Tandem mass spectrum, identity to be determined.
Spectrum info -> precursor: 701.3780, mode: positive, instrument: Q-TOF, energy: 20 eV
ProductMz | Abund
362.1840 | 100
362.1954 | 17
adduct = [2M+Na]+
fragments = 362.1840 C20H25N3NaO2+
formula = C20H25N3O2
rdbe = 10
name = 2-[(2R,3R)-2-(1H-imidazol-2-yl)oxane-3-carbonyl]-4,4-dimethyl-1,2,3,4-tetrahydroisoquinoline
smiles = CC1(C)CN(C(=O)C2CCCOC2c2ncc[nH]2)Cc2ccccc21
